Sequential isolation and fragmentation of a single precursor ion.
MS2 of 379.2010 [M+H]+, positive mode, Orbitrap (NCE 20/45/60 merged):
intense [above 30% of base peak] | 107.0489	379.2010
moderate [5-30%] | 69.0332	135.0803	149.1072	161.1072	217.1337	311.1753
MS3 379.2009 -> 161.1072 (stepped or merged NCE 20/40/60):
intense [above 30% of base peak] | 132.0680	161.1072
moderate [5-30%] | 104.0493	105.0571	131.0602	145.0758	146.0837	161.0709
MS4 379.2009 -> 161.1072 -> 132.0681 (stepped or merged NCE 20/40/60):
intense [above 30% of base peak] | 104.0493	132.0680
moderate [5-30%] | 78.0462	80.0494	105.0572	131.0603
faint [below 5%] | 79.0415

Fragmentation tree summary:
C23H27N2O3+ -(C13H14O3)-> C10H13N2+ -(C2H5)-> C8H8N2+
1. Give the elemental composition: C23H26N2O3
2. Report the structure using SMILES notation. CCOc1ccc(CC(=O)Nc2ccc3c(c2)CCCN3C(=O)C2CC2)cc1
